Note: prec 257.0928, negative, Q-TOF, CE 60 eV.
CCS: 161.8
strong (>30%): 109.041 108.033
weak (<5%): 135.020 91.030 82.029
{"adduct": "[M-H]-", "formula": "C14H14N2O3", "smiles": "c1ccc(C(OC)C(=O)Nc2cnccc2O)cc1"}
